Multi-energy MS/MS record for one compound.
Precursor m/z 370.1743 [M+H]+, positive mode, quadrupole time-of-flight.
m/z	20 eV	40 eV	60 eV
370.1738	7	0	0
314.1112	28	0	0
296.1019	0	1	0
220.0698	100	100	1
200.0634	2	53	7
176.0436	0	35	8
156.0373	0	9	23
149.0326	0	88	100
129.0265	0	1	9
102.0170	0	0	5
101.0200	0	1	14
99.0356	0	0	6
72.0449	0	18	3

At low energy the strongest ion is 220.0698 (C8H9F3N3O+), but at high energy 149.0326 (C5H4F3N2+) outgrows it.
- Major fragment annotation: 314.1112 C14H15F3N3O2+; 220.0698 C8H9F3N3O+; 200.0634 C8H8F2N3O+; 176.0436 C6H5F3N3+; 156.0373 C6H4F2N3+; 149.0326 C5H4F3N2+; 72.0449 C3H6NO+
- Molecular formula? C18H22F3N3O2
- Putative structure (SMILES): CC(C)(C)c1ccc(OCCNC(=O)Cn2ccc(C(F)(F)F)n2)cc1
- Compound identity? N-[2-(4-tert-butylphenoxy)ethyl]-2-[3-(trifluoromethyl)-1H-pyrazol-1-yl]acetamide
